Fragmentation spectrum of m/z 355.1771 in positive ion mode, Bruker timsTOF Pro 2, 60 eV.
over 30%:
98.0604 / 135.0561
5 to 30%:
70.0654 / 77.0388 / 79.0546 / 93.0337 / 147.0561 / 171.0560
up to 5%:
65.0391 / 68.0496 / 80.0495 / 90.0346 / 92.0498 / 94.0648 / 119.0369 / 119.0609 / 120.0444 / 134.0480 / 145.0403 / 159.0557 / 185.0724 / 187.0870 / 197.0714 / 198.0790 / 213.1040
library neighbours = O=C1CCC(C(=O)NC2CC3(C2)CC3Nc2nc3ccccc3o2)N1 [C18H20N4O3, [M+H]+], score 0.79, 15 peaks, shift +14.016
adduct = [M+H]+
candidate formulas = C16H23FN4O4 (-1.4 ppm), C19H22N4O3 (+1.8 ppm), C11H23F5N4O3 (+2.2 ppm), C15H27FO8 (+2.3 ppm); 53 CHNOPSFCl formulas within 10 ppm
formula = C19H22N4O3
diagnostic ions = 77.0388 = phenyl, 70.0654 = pyrrolinium (proline/pyrrolidine immonium)
smiles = CN1C(=O)CCC1C(=O)NC1CC2(C1)CC2Nc1nc2ccccc2o1
